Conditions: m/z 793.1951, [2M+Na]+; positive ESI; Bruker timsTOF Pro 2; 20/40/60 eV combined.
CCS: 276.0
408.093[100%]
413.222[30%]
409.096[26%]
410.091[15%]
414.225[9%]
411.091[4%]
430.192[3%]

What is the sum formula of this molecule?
C18H19N5OS2
